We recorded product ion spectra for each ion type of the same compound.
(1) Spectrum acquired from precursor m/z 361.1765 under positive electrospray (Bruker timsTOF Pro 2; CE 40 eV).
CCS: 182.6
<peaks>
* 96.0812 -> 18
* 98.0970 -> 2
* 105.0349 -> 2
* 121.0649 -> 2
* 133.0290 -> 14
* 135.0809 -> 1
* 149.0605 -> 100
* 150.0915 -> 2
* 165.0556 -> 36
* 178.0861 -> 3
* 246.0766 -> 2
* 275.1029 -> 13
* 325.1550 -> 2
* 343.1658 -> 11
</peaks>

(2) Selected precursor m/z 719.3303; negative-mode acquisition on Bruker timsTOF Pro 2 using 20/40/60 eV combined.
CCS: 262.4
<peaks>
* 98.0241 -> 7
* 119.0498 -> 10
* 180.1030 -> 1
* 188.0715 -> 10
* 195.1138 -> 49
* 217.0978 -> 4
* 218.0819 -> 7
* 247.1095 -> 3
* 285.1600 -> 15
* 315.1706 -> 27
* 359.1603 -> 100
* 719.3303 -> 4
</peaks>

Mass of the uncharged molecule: 360.1692 from 361.1765 as [M+H]+, 360.1688 from 719.3303 as [2M-H]-.
FORMULA	C19H24N2O5
FRAGMENTS	from the [2M-H]- precursor, 359.1603 C19H23N2O5-; 315.1706 C18H23N2O3-; 285.1600 C17H21N2O2-; 195.1138 C10H15N2O2-; 188.0715 C11H10NO2-
SMILES	COc1ccc(CNC(=O)C2CC(=O)N(C3CCCC3)C2)cc1C(=O)O
